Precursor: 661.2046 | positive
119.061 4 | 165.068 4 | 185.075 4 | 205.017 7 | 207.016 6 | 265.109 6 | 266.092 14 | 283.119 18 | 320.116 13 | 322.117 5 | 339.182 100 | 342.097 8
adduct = [2M+Na]+
neutral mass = 319.1088
formula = C16H18ClN3O2
rdbe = 9
smiles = CC1(C)CN(C(=O)c2cnn(-c3cccc(Cl)c3)c2)CCO1
instrument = Bruker timsTOF Pro 2
collision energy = stepped 20/40/60 eV
